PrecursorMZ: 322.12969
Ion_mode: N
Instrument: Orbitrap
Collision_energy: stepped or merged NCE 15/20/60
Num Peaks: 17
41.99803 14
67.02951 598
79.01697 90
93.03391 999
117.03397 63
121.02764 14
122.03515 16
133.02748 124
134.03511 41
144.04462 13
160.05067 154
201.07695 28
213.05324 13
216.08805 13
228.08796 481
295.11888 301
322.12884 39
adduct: [M-H]-
candidate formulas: C12H18ClN9 (-1.2 ppm), C17H17N5O2 (-3.9 ppm), C11H21F4NO5 (+4.3 ppm); 18 CHNOPSFCl formulas within 5 ppm
formula: C17H17N5O2
groups: nitrile; benzene ring; imidazole
smiles: N#Cc1nc(COc2ccccc2)oc1NCCCn1ccnc1
